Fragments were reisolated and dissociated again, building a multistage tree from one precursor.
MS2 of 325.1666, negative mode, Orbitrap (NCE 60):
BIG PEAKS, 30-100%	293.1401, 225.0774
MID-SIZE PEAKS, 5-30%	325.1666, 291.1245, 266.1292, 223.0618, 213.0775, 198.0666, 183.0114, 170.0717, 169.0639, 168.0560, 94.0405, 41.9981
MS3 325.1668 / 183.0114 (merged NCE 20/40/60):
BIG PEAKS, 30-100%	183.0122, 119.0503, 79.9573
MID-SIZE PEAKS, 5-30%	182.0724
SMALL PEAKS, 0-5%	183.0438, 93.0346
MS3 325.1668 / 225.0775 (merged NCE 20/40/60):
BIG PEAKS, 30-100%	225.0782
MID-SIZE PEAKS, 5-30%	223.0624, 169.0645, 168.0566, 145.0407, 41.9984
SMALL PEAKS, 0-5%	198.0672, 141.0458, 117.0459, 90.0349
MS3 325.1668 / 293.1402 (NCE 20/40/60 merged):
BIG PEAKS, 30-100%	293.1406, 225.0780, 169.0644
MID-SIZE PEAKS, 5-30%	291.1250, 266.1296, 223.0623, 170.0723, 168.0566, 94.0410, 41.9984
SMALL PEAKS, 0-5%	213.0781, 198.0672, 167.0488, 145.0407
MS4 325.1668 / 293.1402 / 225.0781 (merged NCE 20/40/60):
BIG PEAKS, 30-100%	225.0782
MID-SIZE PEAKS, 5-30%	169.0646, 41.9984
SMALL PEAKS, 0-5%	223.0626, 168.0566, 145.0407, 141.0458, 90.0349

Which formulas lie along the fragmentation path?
C18H21N4O2-, minus C6H12O gives C12H9N4O-
C18H21N4O2-, minus CH4O gives C17H17N4O-, minus C5H8 gives C12H9N4O-
- Precursor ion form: [M-H]-
- What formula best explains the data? C18H22N4O2
- Structure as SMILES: COC1(C)CCN(C(=O)c2cccc(Nc3cnccn3)c2)CC1
